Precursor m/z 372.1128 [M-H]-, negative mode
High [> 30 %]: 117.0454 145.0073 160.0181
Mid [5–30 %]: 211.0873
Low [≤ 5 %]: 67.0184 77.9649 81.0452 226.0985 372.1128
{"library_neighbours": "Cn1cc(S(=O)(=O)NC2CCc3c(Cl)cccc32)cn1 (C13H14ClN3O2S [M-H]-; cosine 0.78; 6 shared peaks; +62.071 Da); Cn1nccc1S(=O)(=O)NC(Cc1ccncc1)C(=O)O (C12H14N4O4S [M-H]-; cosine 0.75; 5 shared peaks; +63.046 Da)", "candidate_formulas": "C20H15F4N3 (-0.4 ppm), C15H21F2N5S2 (-1.5 ppm), C17H19N5O3S (-2.1 ppm), C10H24N5O6PS (+4.2 ppm), C14H21Cl2N7O (+4.3 ppm); 51 CHNOPSFCl formulas within 5 ppm", "formula": "C17H19N5O3S", "groups": "amide; nitrile; sulfonamide; benzene ring; piperidine; imidazole", "smiles": "Cn1cnc(S(=O)(=O)N2CCC(C(=O)Nc3cccc(C#N)c3)CC2)c1", "instrument": "Orbitrap ID-X", "collision_energy": "NCE 45"}
